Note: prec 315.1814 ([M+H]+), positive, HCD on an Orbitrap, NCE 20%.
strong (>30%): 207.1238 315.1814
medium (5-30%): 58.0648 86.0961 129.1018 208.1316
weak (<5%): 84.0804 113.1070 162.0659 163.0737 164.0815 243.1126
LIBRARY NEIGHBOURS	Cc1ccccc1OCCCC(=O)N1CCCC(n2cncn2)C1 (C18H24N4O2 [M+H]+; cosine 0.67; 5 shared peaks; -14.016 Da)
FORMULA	C17H22N4O2
DIAGNOSTIC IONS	58.0648 = dimethyliminium
SMILES	Cc1ccc(OCc2nc(C#N)c(NCCCN(C)C)o2)cc1
